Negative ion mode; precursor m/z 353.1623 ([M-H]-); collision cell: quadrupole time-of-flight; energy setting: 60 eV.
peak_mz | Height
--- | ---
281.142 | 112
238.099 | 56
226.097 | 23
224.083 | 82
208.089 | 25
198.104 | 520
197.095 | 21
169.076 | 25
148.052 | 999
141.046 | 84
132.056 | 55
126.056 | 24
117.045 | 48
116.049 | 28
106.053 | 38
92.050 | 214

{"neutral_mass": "354.1692", "formula": "C19H22N4O3", "fragments": "198.104 C12H12N3-, 148.052 C7H6N3O-, 92.050 C6H6N-", "rdbe": "11", "groups": "carboxylic acid, amide, tertiary amine, benzene ring, pyrrolidine, pyrazole", "smiles": "O=C(CN1CCCC1C(=O)O)Nc1cc(C2CC2)nn1-c1ccccc1"}
